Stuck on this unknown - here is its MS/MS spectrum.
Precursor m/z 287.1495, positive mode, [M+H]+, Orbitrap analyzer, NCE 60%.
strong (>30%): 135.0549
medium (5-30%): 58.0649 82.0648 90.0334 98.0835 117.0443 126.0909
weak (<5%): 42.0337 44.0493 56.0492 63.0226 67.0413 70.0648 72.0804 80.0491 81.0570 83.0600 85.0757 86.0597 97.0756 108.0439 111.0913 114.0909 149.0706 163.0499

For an [M+H]+ ion, the uncharged species has mass 287.1495 - 1.0073 = 286.1422 Da.
11 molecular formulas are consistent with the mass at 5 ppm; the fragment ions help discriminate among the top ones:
C10H19ClN8 +0.4 ppm, 35%
C10H18F4N4O +1.9 ppm, 32%
C15H18N4O2 -2.6 ppm, 100%
C8H15FN10O +2.8 ppm, 98%
Assigned: C15H18N4O2; ppm error -2.6; rings + double bonds 9.
Candidate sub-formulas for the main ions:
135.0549 C7H7N2O+, loss of C8H12N2O
126.0909 C7H12NO+, loss of C8H7N3O
117.0443 C7H5N2+, loss of C8H14N2O2
90.0334 C6H4N+, loss of C9H15N3O2
58.0649 C3H8N+, loss of C12H11N3O2
Matched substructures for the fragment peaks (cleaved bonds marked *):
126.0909 *CC1OCCN(C)C1C*
117.0443 *c1ccc(C#N)c(C)n1
90.0334 *c1ccc(*)c(C)n1
58.0649 *CCN(*)C
In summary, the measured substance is Cc1nc(C(=O)N2CC3OCCN(C)C3C2)ccc1C#N, of composition C15H18N4O2.
